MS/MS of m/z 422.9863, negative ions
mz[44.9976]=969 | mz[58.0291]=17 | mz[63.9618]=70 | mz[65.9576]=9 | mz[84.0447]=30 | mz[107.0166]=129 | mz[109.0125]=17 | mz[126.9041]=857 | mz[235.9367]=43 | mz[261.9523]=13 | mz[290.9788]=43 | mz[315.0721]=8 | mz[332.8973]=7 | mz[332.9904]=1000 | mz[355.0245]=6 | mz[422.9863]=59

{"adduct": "[M+HCOO]-", "formula": "C12H12FIN2O3", "precursor_ion": "C13H13FIN2O5-", "fragments": "290.9788 C9H9FIN2-; 235.9367 C6H4FIN-; 126.9041 I-; 107.0166 C6H2FN-; 44.9976 CHO2-", "diagnostic_ions": "126.9041 = iodide", "smiles": "CC(=O)NCC1CN(c2ccc(I)c(F)c2)C(=O)O1", "instrument": "Orbitrap ID-X", "collision_energy": "stepped or merged NCE 15/20/60"}
